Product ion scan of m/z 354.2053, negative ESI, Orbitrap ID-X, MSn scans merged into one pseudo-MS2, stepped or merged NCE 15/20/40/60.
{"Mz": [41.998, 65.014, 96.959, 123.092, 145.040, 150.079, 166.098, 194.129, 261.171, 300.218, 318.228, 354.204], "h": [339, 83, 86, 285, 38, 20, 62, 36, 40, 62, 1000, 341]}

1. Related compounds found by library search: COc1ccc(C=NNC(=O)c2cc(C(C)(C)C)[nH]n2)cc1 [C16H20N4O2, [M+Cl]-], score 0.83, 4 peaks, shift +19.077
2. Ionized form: [M+Cl]-
3. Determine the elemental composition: C17H29N5O
4. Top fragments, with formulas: 318.228 C17H28N5O-; 300.218 C17H26N5-; 123.092 C7H11N2-; 65.014 C3HN2-; 41.998 CNO-
5. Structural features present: amide, secondary amine, pyrazole
6. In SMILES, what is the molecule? CC1(C)CC(=NNC(=O)c2cc(C(C)(C)C)[nH]n2)CC(C)(C)N1
7. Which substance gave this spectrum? 3-tert-butyl-N'-(2,2,6,6-tetramethyl-4-piperidinylidene)-1H-pyrazole-5-carbohydrazide
